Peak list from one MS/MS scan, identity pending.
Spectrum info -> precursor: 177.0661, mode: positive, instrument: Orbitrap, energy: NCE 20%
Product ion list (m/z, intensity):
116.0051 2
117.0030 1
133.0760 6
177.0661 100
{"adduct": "[M+H]+", "neutral_mass": "176.0586", "formula": "C9H8N2O2", "groups": "carboxylic acid; pyridine; imidazole", "smiles": "c1nc2cccc(C)n2c1C(=O)O"}
